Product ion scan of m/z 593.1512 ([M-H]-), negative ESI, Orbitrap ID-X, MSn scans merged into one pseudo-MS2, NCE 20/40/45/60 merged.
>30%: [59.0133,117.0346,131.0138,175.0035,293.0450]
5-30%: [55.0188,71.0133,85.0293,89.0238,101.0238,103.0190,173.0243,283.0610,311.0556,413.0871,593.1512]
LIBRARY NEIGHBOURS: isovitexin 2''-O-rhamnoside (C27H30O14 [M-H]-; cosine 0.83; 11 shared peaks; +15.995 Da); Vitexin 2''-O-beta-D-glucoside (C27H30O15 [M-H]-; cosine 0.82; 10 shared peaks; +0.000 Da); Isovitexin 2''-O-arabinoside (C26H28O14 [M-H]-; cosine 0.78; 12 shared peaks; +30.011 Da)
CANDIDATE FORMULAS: C27H30O15 (0.0 ppm), C20H29F2N8O7PS (-0.1 ppm), C22H24F6N8O3S (-1.9 ppm), C35H22F4N2O3 (+3.1 ppm), C23H35ClF4N2O5S2 (-4.6 ppm); 452 CHNOPSFCl formulas within 5 ppm
FORMULA: C27H30O15
FRAGMENTS: 293.0450 C17H9O5-; 175.0035 C9H3O4-; 173.0243 C10H5O3-; 131.0138 C8H3O2-; 101.0238 C4H5O3-; 89.0238 C3H5O3-; 71.0133 C3H3O2-; 59.0133 C2H3O2-
DIAGNOSTIC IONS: 59.0133 = acetate or sugar cross-ring ion
NP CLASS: Shikimates and Phenylpropanoids > Flavonoids
SMILES: C1(O)C(OC2C(c3c(O)cc4oc(-c5ccc(O)cc5)cc(=O)c4c3O)OC(CO)C(O)C2O)OC(CO)C(O)C1O
NAME: Meloside A
REPORTED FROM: Cucumis sativus, Cucumis melo
